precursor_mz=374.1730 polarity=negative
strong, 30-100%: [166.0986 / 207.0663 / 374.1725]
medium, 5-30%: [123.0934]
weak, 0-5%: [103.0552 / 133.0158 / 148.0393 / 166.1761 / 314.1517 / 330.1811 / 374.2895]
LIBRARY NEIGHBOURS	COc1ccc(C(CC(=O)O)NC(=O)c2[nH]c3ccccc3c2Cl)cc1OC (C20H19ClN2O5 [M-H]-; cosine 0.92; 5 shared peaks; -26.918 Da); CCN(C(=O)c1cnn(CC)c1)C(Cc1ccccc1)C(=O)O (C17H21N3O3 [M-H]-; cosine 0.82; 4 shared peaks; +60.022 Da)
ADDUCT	[M-H]-
NEUTRAL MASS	375.1794
FORMULA	C19H25N3O5
FRAGMENTS	207.0663 C11H11O4-; 166.0986 C8H12N3O-; 123.0934 C7H11N2-
GROUPS	carboxylic acid, amide, methoxy, benzene ring, pyrazole
SMILES	c1(OC)cc(C(CC(=O)O)NC(=O)c2cc(C(C)(C)C)n[nH]2)ccc1OC
INSTRUMENT	Bruker timsTOF Pro 2
COLLISION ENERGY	20/40/60 eV combined
CCS	201.8
